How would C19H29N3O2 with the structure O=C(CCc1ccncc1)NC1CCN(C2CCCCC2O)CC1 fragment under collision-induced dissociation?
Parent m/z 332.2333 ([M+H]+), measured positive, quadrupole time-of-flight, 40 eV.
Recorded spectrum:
mz,intensity,formula
70.0660,187,C4H8N+
104.0502,86,C7H6N+
132.0814,580,
160.1002,192,C10H12N2+
170.1181,32,
175.1236,999,C11H15N2+
Ion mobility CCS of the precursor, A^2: 189.6
